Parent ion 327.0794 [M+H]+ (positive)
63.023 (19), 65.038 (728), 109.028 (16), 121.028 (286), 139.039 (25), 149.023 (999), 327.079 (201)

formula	C17H14N2O3S
precursor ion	C17H15N2O3S+
fragments	149.023 C8H5O3+, 121.028 C7H5O2+, 65.038 C5H5+
smiles	Cc1cc(C)c2nc(NC(=O)c3ccc4c(c3)OCO4)sc2c1
instrument	Orbitrap ID-X, MSn scans merged into one pseudo-MS2
collision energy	merged NCE 20/30/40/60
